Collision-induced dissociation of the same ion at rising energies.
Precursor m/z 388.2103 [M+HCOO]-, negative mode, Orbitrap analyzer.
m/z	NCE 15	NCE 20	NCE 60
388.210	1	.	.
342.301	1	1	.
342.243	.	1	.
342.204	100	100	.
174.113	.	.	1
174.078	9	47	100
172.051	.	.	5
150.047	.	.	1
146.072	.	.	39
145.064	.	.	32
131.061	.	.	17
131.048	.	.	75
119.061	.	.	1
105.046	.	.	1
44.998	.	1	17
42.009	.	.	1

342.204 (C17H24N7O-) dominates at low energy and 174.078 (C8H8N5-) at high energy.
Fragments	342.204 C17H24N7O-, 174.078 C8H8N5-, 146.072 C8H8N3-, 145.064 C8H7N3-, 131.061 C8H7N2-
Formula	C17H25N7O
Smiles	Cc1nnnn1-c1cccc(NC(=O)NCCN2CCC(C)CC2)c1
